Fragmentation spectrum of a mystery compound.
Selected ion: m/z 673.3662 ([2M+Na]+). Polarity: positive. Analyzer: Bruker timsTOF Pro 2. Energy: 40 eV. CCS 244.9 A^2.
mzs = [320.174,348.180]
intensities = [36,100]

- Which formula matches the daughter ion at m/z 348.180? C18H23N5NaO+
- Molecular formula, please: C18H23N5O
- Give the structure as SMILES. O=C(N1CCCC(c2nnn[nH]2)C1)C1(Cc2ccccc2)CCC1
